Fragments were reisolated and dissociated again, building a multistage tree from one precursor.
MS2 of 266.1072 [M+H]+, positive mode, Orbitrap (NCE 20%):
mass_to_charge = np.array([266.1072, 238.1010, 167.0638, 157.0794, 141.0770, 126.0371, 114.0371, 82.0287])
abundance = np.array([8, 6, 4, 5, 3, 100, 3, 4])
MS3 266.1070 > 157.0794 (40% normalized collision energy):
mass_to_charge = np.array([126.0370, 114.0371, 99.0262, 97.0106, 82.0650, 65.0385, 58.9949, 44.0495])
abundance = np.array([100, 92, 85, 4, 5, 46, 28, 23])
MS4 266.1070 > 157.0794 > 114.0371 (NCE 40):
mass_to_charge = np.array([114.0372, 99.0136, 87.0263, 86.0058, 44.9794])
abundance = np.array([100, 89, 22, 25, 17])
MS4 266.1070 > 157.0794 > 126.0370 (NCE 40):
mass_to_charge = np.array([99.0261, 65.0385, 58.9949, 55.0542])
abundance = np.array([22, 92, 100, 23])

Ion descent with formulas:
C11H16N5OS+ -(C4H3N3O)-> C7H13N2S+ -(C2H5N)-> C5H8NS+
C11H16N5OS+ -(C4H3N3O)-> C7H13N2S+ -(CH5N)-> C6H8NS+
{"formula": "C11H15N5OS", "smiles": "CCc1cnc(CN(C)C(=O)c2cnnn2C)s1"}
